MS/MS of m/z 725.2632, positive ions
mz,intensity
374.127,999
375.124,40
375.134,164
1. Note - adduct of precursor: [2M+Na]+
2. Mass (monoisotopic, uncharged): 351.1372
3. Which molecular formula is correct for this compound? C23H17N3O
4. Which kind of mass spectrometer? Bruker timsTOF Pro 2
5. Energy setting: 40 eV
6. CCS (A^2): 271.8
